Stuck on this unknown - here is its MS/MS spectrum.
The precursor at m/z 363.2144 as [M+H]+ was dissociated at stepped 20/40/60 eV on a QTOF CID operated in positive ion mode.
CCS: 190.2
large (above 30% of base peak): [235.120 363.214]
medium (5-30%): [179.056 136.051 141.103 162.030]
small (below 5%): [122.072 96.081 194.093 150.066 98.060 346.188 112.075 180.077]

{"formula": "C17H26N6O3", "smiles": "CCCCn1c(=O)[nH]c(=O)c2c1nc(CN1CCC(C(N)=O)CC1)n2C", "name": "1-[(3-butyl-7-methyl-2,6-dioxo-2,3,6,7-tetrahydro-1H-purin-8-yl)methyl]piperidine-4-carboxamide"}
